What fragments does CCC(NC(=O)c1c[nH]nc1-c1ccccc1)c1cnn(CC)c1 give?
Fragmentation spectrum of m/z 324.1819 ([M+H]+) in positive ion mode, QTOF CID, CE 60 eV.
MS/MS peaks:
'171.0556': 38.3; '144.0449': 31.1; '137.1078': 19.6; '116.0502': 18.1; '109.0765': 86.5; '82.0658': 17.7; '81.0454': 100.0; '77.0397': 10.9
